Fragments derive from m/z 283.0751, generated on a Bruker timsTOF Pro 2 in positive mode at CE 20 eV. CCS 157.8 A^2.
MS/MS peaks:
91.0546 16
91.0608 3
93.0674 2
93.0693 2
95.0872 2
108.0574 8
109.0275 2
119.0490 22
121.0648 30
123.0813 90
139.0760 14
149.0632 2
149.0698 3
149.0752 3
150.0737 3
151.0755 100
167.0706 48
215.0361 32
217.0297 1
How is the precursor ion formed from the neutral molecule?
[M+H]+
What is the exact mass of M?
282.0674
Composition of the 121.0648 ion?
C8H9O+
Which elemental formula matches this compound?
C12H14N2O4S
Functional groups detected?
methoxy; benzene ring; pyrazole
Q: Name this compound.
1-(2,5-dimethoxy-4-methylbenzenesulfonyl)-1H-pyrazole
Structural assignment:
COc1cc(S(=O)(=O)n2cccn2)c(OC)cc1C
